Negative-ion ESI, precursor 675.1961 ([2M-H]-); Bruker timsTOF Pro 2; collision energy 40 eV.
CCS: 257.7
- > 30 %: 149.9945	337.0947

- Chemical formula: C15H16F2N4OS
- Structure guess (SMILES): O=C(NCC1CCCc2ccccc21)Nc1nnc(C(F)F)s1
